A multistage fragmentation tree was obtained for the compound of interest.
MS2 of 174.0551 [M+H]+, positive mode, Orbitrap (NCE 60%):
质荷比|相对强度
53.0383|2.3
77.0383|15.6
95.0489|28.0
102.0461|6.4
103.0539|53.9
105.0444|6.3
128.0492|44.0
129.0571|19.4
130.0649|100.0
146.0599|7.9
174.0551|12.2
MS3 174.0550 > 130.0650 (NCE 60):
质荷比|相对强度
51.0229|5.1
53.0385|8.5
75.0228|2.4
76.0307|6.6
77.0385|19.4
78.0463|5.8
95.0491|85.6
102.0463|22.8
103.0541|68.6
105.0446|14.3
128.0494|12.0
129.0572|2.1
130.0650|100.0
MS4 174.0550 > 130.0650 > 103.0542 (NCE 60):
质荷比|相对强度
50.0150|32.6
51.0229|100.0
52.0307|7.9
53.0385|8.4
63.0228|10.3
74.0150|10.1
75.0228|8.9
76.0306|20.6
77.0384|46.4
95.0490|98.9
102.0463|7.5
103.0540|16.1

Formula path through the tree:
C10H8NO2+ -(CO2)-> C9H8N+ -(CHN)-> C8H7+
formula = C10H7NO2
name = Quinoline-6-carboxylic acid
smiles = c1cc2ncccc2cc1C(=O)O
